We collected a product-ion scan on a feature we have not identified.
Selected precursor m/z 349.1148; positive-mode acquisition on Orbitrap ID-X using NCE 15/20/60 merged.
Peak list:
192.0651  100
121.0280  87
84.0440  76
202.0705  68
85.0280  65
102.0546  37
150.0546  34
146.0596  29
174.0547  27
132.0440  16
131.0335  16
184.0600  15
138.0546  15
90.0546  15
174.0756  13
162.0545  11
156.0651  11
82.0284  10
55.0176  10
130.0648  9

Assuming [M+H]+, subtracting the adduct gives 349.1148 - 1.0073 = 348.1075 Da for the neutral.
Note: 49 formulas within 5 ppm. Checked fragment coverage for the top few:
C15H16N4O6 +1.5 ppm, 100%
C12H17FN4O7 -1.7 ppm, 96%
C13H18F2N4O3S +2.2 ppm, 100%
C13H21N2O7P -3.2 ppm, 96%
Equal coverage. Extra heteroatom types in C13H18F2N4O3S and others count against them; C15H16N4O6 stands (+1.5 ppm, RDBE 10).
Product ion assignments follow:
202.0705 C8H12NO5+, loss of C7H5N3O
150.0546 C8H8NO2+, loss of C7H9N3O4
102.0546 C4H8NO2+, loss of C11H9N3O4
85.0280 C4H5O2+, loss of C11H12N4O4
84.0440 C4H6NO+, loss of C11H11N3O5
Fragment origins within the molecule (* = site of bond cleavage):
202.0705 *CCC(=O)NC(CCC(=O)O)C(=O)O
So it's O=C(O)CCC(NC(=O)CCn1nnc2ccccc2c1=O)C(=O)O, which fits C15H16N4O6.
